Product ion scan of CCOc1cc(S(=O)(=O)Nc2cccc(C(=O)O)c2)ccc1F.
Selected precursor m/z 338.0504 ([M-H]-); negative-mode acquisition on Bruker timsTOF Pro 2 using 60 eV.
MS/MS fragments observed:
Peak;m/z;Abund;label
1;174.9872;100;C6H4FO3S-
2;91.0186;94;C6H3O-
3;111.0257;93;C6H4FO-
4;110.0176;62;C6H3FO-
5;126.0127;28;
6;200.0517;20;
7;152.0501;10;
8;92.0506;8;C6H6N-
